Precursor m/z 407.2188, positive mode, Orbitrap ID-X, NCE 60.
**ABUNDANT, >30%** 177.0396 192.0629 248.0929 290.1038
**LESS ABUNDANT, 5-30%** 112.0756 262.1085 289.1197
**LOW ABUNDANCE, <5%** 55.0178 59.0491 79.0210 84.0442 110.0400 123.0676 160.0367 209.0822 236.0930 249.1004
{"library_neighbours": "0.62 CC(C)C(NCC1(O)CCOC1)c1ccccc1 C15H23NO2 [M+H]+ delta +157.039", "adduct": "[M+H]+", "formula": "C22H26N6O2", "fragments": "290.1038 C16H12N5O+, 289.1197 C16H13N6+, 262.1085 C15H12N5+, 248.0929 C14H10N5+, 112.0756 C6H10NO+", "smiles": "CC(C)OCCCNC(=O)CCc1nnc2c3cc(-c4ccccc4)nn3ccn12", "name": "N-(3-isopropoxypropyl)-3-(9-phenylpyrazolo[1,5-a][1,2,4]triazolo[3,4-c]pyrazin-3-yl)propanamide"}
